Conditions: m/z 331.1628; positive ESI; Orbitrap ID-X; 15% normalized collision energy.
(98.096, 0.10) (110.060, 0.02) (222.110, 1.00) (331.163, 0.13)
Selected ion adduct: [M+H]+. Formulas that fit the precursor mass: C16H21F3N2O2 (0.0 ppm), C12H27ClN2O6 (-0.7 ppm), C14H18N8O2 (+0.8 ppm), C9H21F3N8S (-2.0 ppm), C12H23N6O3P (-4.2 ppm); 24 CHNOPSFCl formulas within 5 ppm. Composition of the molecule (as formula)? C16H21F3N2O2. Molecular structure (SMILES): Cc1cccnc1OCC1CCN(C(=O)CCC(F)(F)F)CC1.
